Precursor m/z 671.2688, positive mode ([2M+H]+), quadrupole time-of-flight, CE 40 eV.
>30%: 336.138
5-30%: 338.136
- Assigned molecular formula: C16H21N3O3S
